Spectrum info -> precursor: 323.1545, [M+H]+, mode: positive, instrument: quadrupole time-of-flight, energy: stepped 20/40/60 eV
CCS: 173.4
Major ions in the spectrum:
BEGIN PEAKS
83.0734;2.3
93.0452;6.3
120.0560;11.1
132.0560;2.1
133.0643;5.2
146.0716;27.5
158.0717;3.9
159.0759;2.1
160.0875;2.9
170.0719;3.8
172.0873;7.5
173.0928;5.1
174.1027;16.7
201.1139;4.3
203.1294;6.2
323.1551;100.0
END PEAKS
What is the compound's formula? C15H22N4O2S. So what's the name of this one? 1-(butane-1-sulfonyl)-3-{[1,2,4]triazolo[4,3-a]pyridin-3-yl}piperidine. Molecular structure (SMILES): CCCCS(=O)(=O)N1CCCC(c2nnc3ccccn23)C1.
